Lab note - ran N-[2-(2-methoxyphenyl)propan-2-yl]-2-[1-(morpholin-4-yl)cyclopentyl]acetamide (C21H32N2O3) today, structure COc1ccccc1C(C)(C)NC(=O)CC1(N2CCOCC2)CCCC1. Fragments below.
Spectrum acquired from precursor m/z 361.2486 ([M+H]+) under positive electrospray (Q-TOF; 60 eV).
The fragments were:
strong (>30%): 154.123 121.065 91.055
medium (5-30%): 149.097
weak (<5%): 110.097 93.071 88.076 115.055 109.065 126.092 134.074
